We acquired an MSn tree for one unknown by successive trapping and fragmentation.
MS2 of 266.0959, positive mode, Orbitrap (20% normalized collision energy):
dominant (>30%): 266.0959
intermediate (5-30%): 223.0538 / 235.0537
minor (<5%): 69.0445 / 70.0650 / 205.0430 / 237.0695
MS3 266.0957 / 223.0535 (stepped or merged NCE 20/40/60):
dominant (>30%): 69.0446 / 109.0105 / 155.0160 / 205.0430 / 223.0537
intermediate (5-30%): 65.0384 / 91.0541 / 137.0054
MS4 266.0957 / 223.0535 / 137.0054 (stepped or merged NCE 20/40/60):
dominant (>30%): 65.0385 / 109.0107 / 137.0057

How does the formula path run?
C12H16N3O2S+, minus C2H5N gives C10H11N2O2S+
- Adduct: [M+H]+
- What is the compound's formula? C12H15N3O2S
- Resolved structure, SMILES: CN(C1=NS(=O)(=O)c2ccccc21)C1CCNC1
